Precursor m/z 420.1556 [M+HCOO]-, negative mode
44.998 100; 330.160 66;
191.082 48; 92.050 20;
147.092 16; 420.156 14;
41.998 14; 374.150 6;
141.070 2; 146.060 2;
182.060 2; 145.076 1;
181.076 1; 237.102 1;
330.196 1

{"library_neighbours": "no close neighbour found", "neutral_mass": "375.1583", "formula": "C22H21N3O3", "fragments": "374.150 C22H20N3O3-; 330.160 C21H20N3O-; 191.082 C10H11N2O2-; 147.092 C9H11N2-; 92.050 C6H6N-; 44.998 CHO2-; 41.998 CNO-", "neutral_losses": "CH2O2 (formic acid from the adduct) to 374.150", "smiles": "O=C(NCc1cccc2ccccc12)NCC1CN(c2ccccc2)C(=O)O1", "instrument": "Orbitrap ID-X", "collision_energy": "NCE 15/20/60 merged"}
